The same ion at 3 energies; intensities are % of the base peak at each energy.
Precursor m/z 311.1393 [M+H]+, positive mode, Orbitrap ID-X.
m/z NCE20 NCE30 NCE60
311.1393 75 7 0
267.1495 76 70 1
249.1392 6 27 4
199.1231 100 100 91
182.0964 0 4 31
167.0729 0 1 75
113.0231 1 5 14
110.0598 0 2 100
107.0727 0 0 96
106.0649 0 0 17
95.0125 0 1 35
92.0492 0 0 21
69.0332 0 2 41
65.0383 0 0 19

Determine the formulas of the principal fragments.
267.1495 C17H19N2O+; 249.1392 C17H17N2+; 199.1231 C13H15N2+; 182.0964 C13H12N+; 167.0729 C12H9N+; 113.0231 C5H5O3+; 107.0727 C7H9N+; 106.0649 C7H8N+
What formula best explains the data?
C18H18N2O3
Any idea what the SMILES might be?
Cc1ccc(Cc2ccccn2)cc1NC(=O)C1(C(=O)O)CC1
